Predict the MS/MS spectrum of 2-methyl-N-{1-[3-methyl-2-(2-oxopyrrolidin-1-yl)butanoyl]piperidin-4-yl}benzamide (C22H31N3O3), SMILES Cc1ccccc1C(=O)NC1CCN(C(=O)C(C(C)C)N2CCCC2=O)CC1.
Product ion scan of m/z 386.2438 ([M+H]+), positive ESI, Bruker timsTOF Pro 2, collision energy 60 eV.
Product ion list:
69.0339 [8.1](C4H5O+)  72.0812 [7.1](C4H10N+)  86.0606 [33.2](C4H8NO+)  98.0610 [17.9](C5H8NO+)  112.1130 [3.5](C7H14N+)  140.1082 [100.0](C8H14NO+)
CCS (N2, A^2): 188.9
